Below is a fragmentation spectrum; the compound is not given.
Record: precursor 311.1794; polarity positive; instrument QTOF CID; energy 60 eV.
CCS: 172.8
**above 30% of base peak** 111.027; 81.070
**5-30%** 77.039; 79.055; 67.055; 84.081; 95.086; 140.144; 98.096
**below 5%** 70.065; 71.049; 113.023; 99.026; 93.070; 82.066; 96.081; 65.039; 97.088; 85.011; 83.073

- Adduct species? [M+H]+
- Monoisotopic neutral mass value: 310.1715
- Deduce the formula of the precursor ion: C16H27N2O2S+
- Can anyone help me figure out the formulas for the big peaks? 111.027 C6H7S+; 81.070 C6H9+; 79.055 C6H7+
- What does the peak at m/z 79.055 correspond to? C6H7+
- Loss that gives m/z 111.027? C10H20N2O2
- Motif-indicating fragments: 70.065 = pyrrolinium (proline/pyrrolidine immonium)
- Empirical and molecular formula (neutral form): C16H26N2O2S
- how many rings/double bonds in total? 5
- Please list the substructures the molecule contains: alcohol, urea, pyrrolidine, thiophene
- Proposed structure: CC(C)CC1(CO)CCCN1C(=O)NCCc1ccsc1
